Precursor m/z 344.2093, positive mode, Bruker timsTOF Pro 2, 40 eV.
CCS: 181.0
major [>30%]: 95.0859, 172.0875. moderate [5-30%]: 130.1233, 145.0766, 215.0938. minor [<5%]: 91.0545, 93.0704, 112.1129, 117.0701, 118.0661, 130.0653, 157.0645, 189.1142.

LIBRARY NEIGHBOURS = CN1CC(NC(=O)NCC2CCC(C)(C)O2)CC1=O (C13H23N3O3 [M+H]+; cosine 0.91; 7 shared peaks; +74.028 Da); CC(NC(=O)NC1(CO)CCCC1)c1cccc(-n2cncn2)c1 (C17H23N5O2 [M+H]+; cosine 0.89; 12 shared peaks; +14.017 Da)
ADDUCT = [M+H]+
CANDIDATE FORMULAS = C15H26FN5O3 (+0.2 ppm), C18H25N5O2 (+3.5 ppm), C15H31F2NO3S (+8.0 ppm); 27 CHNOPSFCl formulas within 10 ppm
FORMULA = C18H25N5O2
FRAGMENTS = 215.0938 C11H11N4O+; 172.0875 C10H10N3+; 145.0766 C9H9N2+; 130.1233 C7H16NO+; 95.0859 C7H11+
RDBE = 9
NAME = 3-[2-(hydroxymethyl)cyclohexyl]-1-{1-[3-(1H-1,2,4-triazol-1-yl)phenyl]ethyl}urea
SMILES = CC(NC(=O)NC1CCCCC1CO)c1cccc(-n2cncn2)c1
